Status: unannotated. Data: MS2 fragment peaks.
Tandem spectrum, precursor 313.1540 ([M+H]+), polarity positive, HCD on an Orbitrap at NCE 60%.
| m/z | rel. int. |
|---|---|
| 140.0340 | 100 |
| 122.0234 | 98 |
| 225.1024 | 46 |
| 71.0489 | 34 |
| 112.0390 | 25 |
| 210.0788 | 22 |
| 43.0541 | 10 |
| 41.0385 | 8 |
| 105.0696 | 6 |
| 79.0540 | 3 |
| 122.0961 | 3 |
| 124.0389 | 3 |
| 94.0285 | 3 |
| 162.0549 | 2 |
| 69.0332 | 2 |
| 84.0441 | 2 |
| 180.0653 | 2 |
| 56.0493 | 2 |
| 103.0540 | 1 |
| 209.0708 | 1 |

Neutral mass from [M+H]+: 313.1540 - 1.0073 = 312.1467 Da.
5 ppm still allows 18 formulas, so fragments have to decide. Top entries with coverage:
C12H21N6O2P +1.2 ppm, 73%
C18H20N2O3 -2.1 ppm, 100%
C11H17FN8O2 +2.8 ppm, 73%
Consensus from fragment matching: C18H20N2O3 (-2.1 ppm error, RDBE 10).
Consistent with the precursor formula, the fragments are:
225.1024 C14H13N2O+, loss of C4H8O2
210.0788 C13H10N2O+, loss of C5H11O2
122.0234 C6H4NO2+, loss of C12H17NO
105.0696 C8H9+, loss of C10H12N2O3
71.0489 C4H7O+, loss of C14H14N2O2
43.0541 C3H7+, loss of C15H14N2O3
41.0385 C3H5+, loss of C15H16N2O3
For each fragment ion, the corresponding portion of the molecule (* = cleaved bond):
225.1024 *c1ncccc1C(=O)Nc1ccc(C)c(C)c1
122.0234 *Oc1ncccc1C(*)=O
105.0696 *c1ccc(C)c(C)c1
71.0489 *C1CCOC1
Here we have N-(3,4-dimethylphenyl)-2-(oxolan-3-yloxy)pyridine-3-carboxamide, C18H20N2O3, whose SMILES is Cc1ccc(NC(=O)c2cccnc2OC2CCOC2)cc1C.
